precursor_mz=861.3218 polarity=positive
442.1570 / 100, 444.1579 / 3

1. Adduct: [2M+Na]+
2. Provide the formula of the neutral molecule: C24H25N3O2S
3. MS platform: Bruker timsTOF Pro 2
4. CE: 60 eV
5. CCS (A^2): 286.2
